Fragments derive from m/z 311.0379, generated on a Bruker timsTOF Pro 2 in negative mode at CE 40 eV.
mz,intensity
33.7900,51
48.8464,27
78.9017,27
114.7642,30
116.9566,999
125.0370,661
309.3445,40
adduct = [M-H]-
formula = C12H13ClN4O2S
fragments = 116.9566 C4H2ClS-
groups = amide; thiophene; pyrazole; aryl chloride
name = 2-[(4-chlorothiophen-3-yl)formamido]-2-methyl-3-(1H-pyrazol-1-yl)propanamide
smiles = CC(Cn1cccn1)(NC(=O)c1cscc1Cl)C(N)=O
